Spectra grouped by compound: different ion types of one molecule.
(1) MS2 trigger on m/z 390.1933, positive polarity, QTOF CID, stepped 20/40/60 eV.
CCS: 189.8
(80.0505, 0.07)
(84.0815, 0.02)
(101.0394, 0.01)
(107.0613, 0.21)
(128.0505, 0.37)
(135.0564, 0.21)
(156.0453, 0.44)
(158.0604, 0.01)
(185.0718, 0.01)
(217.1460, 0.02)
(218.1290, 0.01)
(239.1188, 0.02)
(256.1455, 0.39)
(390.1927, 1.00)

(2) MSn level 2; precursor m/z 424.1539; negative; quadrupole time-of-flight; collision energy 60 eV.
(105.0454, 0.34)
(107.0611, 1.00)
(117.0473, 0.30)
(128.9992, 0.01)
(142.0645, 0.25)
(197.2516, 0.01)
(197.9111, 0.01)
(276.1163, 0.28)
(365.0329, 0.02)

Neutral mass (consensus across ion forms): 389.1860 from 390.1933 as [M+H]+; 389.1845 from 424.1539 as [M+Cl]-
Elemental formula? C22H23N5O2
Product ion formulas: from the [M+H]+ precursor, 256.1455 C15H18N3O+, 156.0453 C10H6NO+, 135.0564 C7H7N2O+, 128.0505 C9H6N+, 107.0613 C6H7N2+
Structure, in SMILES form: C1C(C(=O)NC2CCN(C(=O)c3cncc4ccccc34)C2C)C1c1c[nH]cn1
